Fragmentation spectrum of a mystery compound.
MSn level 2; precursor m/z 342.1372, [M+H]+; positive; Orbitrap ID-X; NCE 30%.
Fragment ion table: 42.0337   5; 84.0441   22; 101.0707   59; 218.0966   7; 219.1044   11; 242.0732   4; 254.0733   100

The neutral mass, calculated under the [M+H]+ assumption, is 342.1372 - 1.0073 = 341.1299 Da.
Formula: C19H20ClN3O, +1.3 ppm, RDBE 11 (one of 27 candidates at 5 ppm).
Identify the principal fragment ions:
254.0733 C16H13ClN+, loss of C3H8N2O
219.1044 C16H13N+, loss of C3H8ClN2O
218.0966 C16H12N+, loss of C3H9ClN2O
101.0707 C4H9N2O+, loss of C15H12ClN
84.0441 C4H6NO+, loss of C15H15ClN2
Correct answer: NC(=O)CCNCC(c1ccccc1Cl)c1c[nH]c2ccccc12 with formula C19H20ClN3O
